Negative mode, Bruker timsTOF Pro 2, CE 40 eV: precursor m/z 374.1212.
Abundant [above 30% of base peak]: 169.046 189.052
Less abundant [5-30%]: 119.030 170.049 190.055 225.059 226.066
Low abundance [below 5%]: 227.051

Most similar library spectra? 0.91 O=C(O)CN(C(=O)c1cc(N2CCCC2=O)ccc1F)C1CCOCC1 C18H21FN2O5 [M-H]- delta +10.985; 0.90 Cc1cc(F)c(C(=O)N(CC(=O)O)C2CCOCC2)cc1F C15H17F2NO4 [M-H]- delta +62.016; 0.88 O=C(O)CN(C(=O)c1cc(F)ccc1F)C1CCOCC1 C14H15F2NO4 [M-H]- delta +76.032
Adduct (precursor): [M-H]-
Q: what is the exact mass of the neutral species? 375.1282
Possible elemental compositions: C20H19F2NO4 (+0.7 ppm), C18H21F4NOS (+1.3 ppm), C14H25Cl2F2N3O2 (-1.9 ppm), C20H23Cl2N3 (+4.2 ppm), C17H23ClFNO5 (+9.6 ppm); 95 CHNOPSFCl formulas within 10 ppm
Formula: C20H19F2NO4
2D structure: O=C(O)CN(C(=O)c1ccc(-c2ccc(F)cc2)cc1F)C1CCOCC1
